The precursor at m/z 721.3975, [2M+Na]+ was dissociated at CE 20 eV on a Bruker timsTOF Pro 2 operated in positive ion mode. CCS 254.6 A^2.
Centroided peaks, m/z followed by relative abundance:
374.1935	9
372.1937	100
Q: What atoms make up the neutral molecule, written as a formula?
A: C15H31N3O4S
Q: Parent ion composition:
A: C30H62N6NaO8S2+
